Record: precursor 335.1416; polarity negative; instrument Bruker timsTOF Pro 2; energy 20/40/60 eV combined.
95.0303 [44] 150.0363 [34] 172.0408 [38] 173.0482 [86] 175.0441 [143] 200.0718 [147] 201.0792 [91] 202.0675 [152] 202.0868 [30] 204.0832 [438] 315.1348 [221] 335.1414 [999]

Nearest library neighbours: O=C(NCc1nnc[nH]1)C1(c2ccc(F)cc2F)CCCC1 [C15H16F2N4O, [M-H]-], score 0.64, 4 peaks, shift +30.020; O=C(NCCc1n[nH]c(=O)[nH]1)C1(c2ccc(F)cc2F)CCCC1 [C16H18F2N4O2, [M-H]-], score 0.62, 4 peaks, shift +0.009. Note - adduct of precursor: [M-H]-. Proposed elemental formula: C17H21FN2O4. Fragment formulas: 315.1348 C17H19N2O4-, 204.0832 C12H11FNO-, 202.0675 C12H9FNO-, 201.0792 C12H11NO2-, 200.0718 C12H10NO2-, 175.0441 C10H6FNO-, 173.0482 C10H7NO2-, 95.0303 C6H4F-. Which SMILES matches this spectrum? O=C(C1CCCCN1C(=O)c1c(O)cccc1F)N1CCOCC1.
